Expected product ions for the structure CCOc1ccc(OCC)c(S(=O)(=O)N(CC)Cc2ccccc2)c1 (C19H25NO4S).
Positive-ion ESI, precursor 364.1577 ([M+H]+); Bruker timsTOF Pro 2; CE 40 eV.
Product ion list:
```
91.055: 100%
122.037: 7%
199.076: 6%
200.083: 5%
227.107: 8%
228.114: 6%
256.146: 3%
```
